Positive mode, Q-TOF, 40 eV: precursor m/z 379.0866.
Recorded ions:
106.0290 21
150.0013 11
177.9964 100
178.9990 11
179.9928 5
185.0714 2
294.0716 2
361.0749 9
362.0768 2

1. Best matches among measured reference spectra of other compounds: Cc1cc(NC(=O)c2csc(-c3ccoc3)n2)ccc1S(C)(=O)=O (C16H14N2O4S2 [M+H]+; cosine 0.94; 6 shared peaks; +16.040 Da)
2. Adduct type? [M+H]+
3. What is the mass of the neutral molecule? 378.0787
4. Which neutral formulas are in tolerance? C15H17ClF2N2O5 (-0.2 ppm), C19H14N4O3S (+1.8 ppm), C15H14N4O8 (-4.9 ppm); 166 CHNOPSFCl formulas within 10 ppm
5. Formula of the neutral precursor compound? C19H14N4O3S
6. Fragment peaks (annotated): 361.0749 C19H13N4O2S+, 177.9964 C8H4NO2S+, 150.0013 C7H4NOS+
7. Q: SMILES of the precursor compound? c1c(C)nc(-c2cccc(NC(=O)c3csc(-c4ccco4)n3)c2)[nH]c1=O
